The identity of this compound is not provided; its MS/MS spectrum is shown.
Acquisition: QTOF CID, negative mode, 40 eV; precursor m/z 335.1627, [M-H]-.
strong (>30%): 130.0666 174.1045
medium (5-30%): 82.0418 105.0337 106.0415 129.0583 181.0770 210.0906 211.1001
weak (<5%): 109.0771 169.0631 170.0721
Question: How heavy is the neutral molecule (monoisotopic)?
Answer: 336.1699
Question: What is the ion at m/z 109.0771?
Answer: C6H9N2-
Question: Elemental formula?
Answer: C18H20N6O
Question: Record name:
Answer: N-(1-cyclopentyl-1H-pyrazol-5-yl)-1-(3-methylphenyl)-1H-1,2,3-triazole-4-carboxamide
Question: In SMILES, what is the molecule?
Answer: Cc1cccc(-n2cc(C(=O)Nc3ccnn3C3CCCC3)nn2)c1
